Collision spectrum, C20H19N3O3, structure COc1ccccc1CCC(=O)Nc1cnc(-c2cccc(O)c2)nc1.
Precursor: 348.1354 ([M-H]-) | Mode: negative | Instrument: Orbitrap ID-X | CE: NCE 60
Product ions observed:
above 30% of base peak:
186.0664
5-30%:
226.0614 159.0556 118.0293 41.9980
below 5%:
286.0978 210.0665 187.0505 171.0557 132.0448 131.0609
